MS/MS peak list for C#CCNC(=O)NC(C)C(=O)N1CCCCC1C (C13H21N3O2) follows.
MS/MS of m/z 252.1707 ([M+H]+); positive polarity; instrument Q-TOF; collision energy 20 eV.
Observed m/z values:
171.1497|100 <C9H19N2O+>;197.1302|80 <C10H17N2O2+>;100.1121|27 <C6H14N+>;125.0732|14 <C6H9N2O+>;115.0489|10 <C4H7N2O2+>;116.0706|5;153.0670|4 <C7H9N2O2+>
CCS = 158.7
